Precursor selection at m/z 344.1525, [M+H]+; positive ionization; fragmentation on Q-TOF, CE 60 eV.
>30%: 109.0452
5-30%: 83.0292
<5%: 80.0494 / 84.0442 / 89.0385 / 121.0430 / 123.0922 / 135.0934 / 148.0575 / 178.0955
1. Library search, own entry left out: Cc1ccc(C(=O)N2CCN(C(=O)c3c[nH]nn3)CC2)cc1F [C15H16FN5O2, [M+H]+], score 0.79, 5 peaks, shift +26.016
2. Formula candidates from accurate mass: C17H18FN5O2 (+2.2 ppm), C10H26N5O4PS (+2.7 ppm), C13H24ClF2N3O3 (-6.4 ppm), C11H23ClFN5O4 (+8.6 ppm), C14H19F6N3 (-9.0 ppm); 50 CHNOPSFCl formulas within 10 ppm
3. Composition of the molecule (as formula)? C17H18FN5O2
4. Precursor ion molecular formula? C17H19FN5O2+
5. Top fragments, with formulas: 109.0452 C7H6F+
6. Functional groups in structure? amide; lactam; benzene ring; piperidine; aryl fluoride
7. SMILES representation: O=C1NCC2C1CCCN2C(=O)c1cn(Cc2cccc(F)c2)nn1
